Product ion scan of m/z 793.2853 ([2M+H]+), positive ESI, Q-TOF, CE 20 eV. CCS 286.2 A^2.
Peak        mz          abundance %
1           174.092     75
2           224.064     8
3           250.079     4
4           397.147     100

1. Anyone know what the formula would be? C21H18F2N4O2
2. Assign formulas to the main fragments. 397.147 C21H19F2N4O2+; 174.092 C11H12NO+
3. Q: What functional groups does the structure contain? amide, lactam, benzene ring, pyrazole, aryl fluoride
4. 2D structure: CC(NC(=O)c1ccn(-c2c(F)cccc2F)n1)c1ccc2c(c1)CCC(=O)N2
